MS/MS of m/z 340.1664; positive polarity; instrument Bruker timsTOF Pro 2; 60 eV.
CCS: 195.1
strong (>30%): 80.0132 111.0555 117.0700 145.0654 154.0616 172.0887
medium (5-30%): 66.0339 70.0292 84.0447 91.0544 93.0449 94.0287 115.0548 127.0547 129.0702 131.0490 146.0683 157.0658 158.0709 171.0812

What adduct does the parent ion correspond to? [M+H]+. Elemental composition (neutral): C19H21N3O3. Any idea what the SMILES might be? Cc1c(C(NC(=O)c2ccc(=O)n(C)n2)C(C)C)oc2ccccc12. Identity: 1-methyl-N-[2-methyl-1-(3-methyl-1-benzofuran-2-yl)propyl]-6-oxo-1,6-dihydropyridazine-3-carboxamide.
